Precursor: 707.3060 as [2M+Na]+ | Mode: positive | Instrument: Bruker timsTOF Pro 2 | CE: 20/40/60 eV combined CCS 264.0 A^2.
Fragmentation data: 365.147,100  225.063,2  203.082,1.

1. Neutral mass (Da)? 342.1580
2. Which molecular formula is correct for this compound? C19H22N2O4
3. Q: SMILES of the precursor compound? O=C(OCCCn1c(=O)[nH]c2ccccc2c1=O)C1C2CCCCC21
